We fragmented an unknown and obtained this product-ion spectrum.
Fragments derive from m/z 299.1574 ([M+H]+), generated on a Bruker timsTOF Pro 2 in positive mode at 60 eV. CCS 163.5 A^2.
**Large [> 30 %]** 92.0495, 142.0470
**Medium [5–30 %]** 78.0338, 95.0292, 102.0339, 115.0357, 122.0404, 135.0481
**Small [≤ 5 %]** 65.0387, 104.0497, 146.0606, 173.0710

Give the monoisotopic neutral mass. 298.1493. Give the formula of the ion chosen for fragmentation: C15H21F2N2O2+. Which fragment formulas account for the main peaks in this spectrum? 142.0470 C7H6F2N+; 135.0481 C8H6FN+; 122.0404 C7H5FN+; 104.0497 C7H6N+; 102.0339 C7H4N+; 92.0495 C6H6N+; 78.0338 C5H4N+; 65.0387 C5H5+. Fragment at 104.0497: C7H6N+. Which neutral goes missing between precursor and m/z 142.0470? C8H15NO2. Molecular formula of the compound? C15H20F2N2O2. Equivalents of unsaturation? 6. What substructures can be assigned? amide; pyridine; morpholine. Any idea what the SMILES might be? CCC1(C)COCCN1C(=O)C(F)(F)c1ncccc1C. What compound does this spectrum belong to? 1-(3-ethyl-3-methylmorpholin-4-yl)-2,2-difluoro-2-(3-methylpyridin-2-yl)ethan-1-one.
